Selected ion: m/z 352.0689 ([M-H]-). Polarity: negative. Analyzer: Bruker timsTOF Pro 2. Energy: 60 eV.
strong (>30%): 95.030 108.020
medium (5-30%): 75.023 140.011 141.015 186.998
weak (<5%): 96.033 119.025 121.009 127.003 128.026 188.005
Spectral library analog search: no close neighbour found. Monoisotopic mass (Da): 353.0747. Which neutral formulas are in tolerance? C12H15F3N3O4P (+2.7 ppm), C13H18ClF2N3O2S (-4.1 ppm), C17H12FN5OS (+4.3 ppm), C9H13F6N5OS (+4.7 ppm), C7H16ClF3N7O2P (+5.1 ppm); 110 CHNOPSFCl formulas within 10 ppm. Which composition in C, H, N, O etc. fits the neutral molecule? C17H12FN5OS. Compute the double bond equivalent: 14. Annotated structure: CSc1cccc(F)c1C(=O)Nc1cnn(-c2ncccc2C#N)c1.
